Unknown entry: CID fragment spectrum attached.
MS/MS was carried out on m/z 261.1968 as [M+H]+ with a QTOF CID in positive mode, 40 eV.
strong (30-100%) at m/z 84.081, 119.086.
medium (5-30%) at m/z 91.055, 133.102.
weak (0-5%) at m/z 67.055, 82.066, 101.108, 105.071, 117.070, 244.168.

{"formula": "C16H24N2O", "name": "3-(2,4-dimethylphenyl)-N-(piperidin-3-yl)propanamide", "smiles": "Cc1ccc(CCC(=O)NC2CCCNC2)c(C)c1"}
